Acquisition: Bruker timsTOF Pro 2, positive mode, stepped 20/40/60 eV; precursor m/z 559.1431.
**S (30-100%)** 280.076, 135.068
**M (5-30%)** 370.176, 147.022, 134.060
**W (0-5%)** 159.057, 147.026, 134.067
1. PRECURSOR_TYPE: [2M+H]+
2. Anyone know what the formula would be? C12H13N3O3S
3. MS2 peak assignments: 147.022 C4H7N2O2S+; 134.060 C8H8NO+
4. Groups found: aniline nitrogen; sulfonamide; benzene ring; pyrazole
5. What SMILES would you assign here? Cc1[nH]ncc1S(=O)(=O)N1CCOc2ccccc21
